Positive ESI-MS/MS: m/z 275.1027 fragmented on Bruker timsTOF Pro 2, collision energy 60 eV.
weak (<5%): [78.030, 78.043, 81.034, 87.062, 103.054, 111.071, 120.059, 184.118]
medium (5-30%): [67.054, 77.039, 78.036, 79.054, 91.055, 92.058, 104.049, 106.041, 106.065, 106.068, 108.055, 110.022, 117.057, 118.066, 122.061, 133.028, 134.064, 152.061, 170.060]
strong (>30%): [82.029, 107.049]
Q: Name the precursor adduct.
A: [M+H]+
Q: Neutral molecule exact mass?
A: 274.0954
Q: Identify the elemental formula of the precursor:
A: C14H15N2O4+
Q: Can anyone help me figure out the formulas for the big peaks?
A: 110.022 C5H4NO2+, 82.029 C4H4NO+, 77.039 C6H5+
Q: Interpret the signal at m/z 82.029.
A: C4H4NO+
Q: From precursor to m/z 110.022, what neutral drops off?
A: C9H11NO2
Q: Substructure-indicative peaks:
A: 91.055 = benzyl/tropylium, 77.039 = phenyl
Q: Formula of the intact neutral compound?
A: C14H14N2O4
Q: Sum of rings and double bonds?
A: 9
Q: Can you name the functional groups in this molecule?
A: carboxylic acid; amide; benzene ring
Q: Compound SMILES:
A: Cc1cc(C(=O)Nc2ccc(CCC(=O)O)cc2)on1
